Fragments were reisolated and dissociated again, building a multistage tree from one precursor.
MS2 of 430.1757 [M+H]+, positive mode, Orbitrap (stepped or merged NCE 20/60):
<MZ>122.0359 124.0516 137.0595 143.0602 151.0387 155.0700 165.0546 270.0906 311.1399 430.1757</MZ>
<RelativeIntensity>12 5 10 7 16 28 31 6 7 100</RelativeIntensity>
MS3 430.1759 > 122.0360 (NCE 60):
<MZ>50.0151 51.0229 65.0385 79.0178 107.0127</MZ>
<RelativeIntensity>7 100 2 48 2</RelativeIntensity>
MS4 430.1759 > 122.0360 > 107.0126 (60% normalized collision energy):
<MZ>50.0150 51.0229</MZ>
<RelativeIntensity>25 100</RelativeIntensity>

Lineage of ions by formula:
C25H24N3O4+ -(C18H18N3O2)-> C7H6O2+ -(CH3)-> C6H3O2+
{"formula": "C25H23N3O4", "smiles": "COc1cc(OC)cc(C(=O)Nc2ccc(-n3c(C)nc4ccccc4c3=O)cc2C)c1"}
